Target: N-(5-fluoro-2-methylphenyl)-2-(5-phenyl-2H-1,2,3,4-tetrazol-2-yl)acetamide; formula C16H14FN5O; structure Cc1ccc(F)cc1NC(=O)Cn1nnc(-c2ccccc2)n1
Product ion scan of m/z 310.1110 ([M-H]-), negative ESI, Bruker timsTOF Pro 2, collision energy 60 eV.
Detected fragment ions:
       mz Rel. Int. assignment
-----------------------------
   77.039        23     C6H5-
   89.039       648     C7H5-
  102.035       357    C7H4N-
  102.040        48
  117.046      1000
  118.042        35
  119.050        32    C8H7O-
  124.058        69   C7H7FN-
  133.067        26    C9H9O-
  134.041       146   C8H5FN-
  145.055        21
  148.058        21   C9H7FN-
  164.050        27
